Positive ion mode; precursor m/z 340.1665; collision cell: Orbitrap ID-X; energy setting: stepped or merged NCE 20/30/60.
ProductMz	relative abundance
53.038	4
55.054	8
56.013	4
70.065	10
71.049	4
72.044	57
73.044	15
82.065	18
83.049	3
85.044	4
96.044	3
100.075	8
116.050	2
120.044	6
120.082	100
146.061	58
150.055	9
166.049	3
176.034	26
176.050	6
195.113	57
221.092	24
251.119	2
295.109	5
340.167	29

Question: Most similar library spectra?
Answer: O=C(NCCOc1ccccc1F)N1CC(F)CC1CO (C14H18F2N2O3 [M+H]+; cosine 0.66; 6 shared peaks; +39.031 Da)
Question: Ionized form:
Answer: [M+H]+
Question: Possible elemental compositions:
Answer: C16H22FN3O4 (-0.6 ppm), C16H28ClF2NS (-2.0 ppm), C13H23F2N3O5 (-4.0 ppm), C11H25N5O5S (+4.7 ppm); 23 CHNOPSFCl formulas within 5 ppm
Question: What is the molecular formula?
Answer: C16H22FN3O4
Question: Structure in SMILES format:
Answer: OCC1(F)CCN(C(=O)Nc2ccc(C(=O)N(C)C)cc2OC)C1
